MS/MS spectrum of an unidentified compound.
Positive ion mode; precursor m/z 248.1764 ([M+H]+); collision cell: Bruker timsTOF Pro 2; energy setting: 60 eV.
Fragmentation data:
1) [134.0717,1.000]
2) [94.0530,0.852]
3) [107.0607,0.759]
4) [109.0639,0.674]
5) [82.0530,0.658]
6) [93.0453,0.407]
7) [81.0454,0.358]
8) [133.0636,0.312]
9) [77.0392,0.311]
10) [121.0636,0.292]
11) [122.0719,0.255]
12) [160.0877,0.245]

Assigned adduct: [M+H]+. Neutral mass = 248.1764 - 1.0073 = 247.1691 Da.
Within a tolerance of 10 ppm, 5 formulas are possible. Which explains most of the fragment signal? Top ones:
C11H22FN3O2 -1.9 ppm, 11%
C14H21N3O +2.7 ppm, 100%
C12H26NO2P -4.0 ppm, 0%
C7H18FN9 +8.9 ppm, 55%
Chosen: C14H21N3O. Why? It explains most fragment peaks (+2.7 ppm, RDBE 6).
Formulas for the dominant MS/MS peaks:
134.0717 C7H8N3+, loss of C7H14O
94.0530 C5H6N2+, loss of C9H16NO
93.0453 C5H5N2+, loss of C9H17NO
81.0454 C4H5N2+, loss of C10H17NO
77.0392 C6H5+, loss of C8H17N3O
Answer: {3-[6-(2-methylpropyl)pyrimidin-4-yl]-3-azabicyclo[3.1.0]hexan-1-yl}methanol; C14H21N3O; CC(C)Cc1cc(N2CC3CC3(CO)C2)ncn1
